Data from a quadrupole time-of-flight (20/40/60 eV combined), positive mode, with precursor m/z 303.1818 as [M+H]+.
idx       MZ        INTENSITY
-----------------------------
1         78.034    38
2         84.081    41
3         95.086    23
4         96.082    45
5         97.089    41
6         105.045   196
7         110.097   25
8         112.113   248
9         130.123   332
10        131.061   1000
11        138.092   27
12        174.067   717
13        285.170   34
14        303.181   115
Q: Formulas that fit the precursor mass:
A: C16H22N4O2 (+0.8 ppm), C13H26ClF3N2 (+2.9 ppm), C16H27FO2S (+9.7 ppm); 17 CHNOPSFCl formulas within 10 ppm
Q: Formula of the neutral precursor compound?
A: C16H22N4O2
Q: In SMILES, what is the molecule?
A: O=C(NCc1cn2ccccc2n1)N1CCCC1C(C)(C)O
